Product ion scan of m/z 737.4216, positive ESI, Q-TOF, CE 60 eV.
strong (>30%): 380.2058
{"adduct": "[2M+Na]+", "formula": "C19H27N5O2", "fragments": "380.2058 C19H27N5NaO2+"}
